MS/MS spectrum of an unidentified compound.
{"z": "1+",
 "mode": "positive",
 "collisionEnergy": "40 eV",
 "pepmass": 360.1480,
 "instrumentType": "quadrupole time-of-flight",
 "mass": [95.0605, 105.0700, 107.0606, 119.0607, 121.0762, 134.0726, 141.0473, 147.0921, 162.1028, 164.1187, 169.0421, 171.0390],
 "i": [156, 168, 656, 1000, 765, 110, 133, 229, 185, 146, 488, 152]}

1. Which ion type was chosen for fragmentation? [M+H]+
2. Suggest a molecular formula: C19H22ClN3O2
3. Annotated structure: Cc1ccc(Cl)c(OC(C)C(=O)N2CCN(c3ccccn3)CC2)c1
4. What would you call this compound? 2-(2-chloro-5-methylphenoxy)-1-[4-(pyridin-2-yl)piperazin-1-yl]propan-1-one
